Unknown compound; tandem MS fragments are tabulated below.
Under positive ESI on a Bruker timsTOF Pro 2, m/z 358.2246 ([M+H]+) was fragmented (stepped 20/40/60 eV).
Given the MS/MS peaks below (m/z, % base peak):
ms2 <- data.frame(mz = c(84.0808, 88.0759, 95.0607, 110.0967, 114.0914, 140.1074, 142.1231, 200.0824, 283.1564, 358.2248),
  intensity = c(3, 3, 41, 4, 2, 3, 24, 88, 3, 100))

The [M+H]+ assignment implies a neutral mass of 358.2246 - 1.0073 = 357.2173 Da.
Accurate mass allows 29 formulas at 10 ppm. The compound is C19H27N5O2 (+2.4 ppm, 9 rings plus double bonds).
Identify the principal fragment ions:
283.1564 C16H19N4O+, loss of C3H9NO
200.0824 C11H10N3O+, loss of C8H18N2O
142.1231 C8H16NO+, loss of C11H12N4O
110.0967 C7H12N+, loss of C12H16N4O2
95.0607 C5H7N2+, loss of C14H21N3O2
88.0759 C4H10NO+, loss of C15H18N4O
Matched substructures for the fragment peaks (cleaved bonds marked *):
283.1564 *CCC(CC*)NC(=O)c1ccc(-n2nc(C)cc2C)nc1
200.0824 *C(=O)c1ccc(-n2nc(C)cc2C)nc1
142.1231 *C1CCN(CCOC)CC1
110.0967 *CCN1CCC(*)CC1
Structure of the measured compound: 6-(3,5-dimethyl-1H-pyrazol-1-yl)-N-[1-(2-methoxyethyl)piperidin-4-yl]pyridine-3-carboxamide, C19H27N5O2, COCCN1CCC(NC(=O)c2ccc(-n3nc(C)cc3C)nc2)CC1.
